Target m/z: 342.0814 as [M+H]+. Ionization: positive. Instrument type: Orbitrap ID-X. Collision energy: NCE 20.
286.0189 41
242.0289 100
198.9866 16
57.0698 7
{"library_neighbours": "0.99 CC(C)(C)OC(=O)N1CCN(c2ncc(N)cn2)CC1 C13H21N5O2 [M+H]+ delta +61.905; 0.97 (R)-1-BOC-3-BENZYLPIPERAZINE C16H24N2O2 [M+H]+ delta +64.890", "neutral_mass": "341.0739", "formula": "C14H20BrN3O2", "fragments": "286.0189 C10H13BrN3O2+; 242.0289 C9H13BrN3+; 198.9866 C7H8BrN2+; 57.0698 C4H9+", "smiles": "CC(C)(C)OC(=O)N1CCN(c2ccc(Br)cn2)CC1"}
